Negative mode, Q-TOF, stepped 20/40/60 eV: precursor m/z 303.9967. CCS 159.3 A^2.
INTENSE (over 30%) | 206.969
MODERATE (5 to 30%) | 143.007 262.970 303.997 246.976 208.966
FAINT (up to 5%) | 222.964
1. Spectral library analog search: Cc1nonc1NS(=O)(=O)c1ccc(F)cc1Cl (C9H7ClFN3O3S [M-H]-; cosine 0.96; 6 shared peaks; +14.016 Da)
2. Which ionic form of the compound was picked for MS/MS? [M-H]-
3. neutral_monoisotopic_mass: 305.0037
4. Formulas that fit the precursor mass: C10H9ClFN3O3S (+0.8 ppm), C18H8ClNS (-8.6 ppm), C12H7ClF3NO3 (-8.8 ppm), C8H8ClF4N3OS (+8.9 ppm), C15H9Cl2NO2 (+9.6 ppm); 66 CHNOPSFCl formulas within 10 ppm
5. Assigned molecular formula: C10H9ClFN3O3S
6. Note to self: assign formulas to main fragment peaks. 206.969 C7H5ClFO2S-; 143.007 C7H5ClF-
7. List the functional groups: sulfonamide; benzene ring; aryl fluoride; aryl chloride
8. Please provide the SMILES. c1(C)cc(S(=O)(=O)Nc2nonc2C)c(Cl)cc1F
